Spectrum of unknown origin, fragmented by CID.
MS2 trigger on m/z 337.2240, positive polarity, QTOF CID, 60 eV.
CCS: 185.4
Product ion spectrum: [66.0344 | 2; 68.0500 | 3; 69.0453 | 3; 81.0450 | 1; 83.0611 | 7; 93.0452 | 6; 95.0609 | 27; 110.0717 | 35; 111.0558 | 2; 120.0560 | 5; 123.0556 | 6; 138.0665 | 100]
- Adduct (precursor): [M+H]+
- what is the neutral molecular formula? C17H28N4O3
- Canonical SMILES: n1c(C(=O)NC2(C)CCOCC2)c(CN2CCC(OC)C2)cn1C
- Name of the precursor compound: 4-[(3-methoxypyrrolidin-1-yl)methyl]-1-methyl-N-(4-methyloxan-4-yl)-1H-pyrazole-3-carboxamide
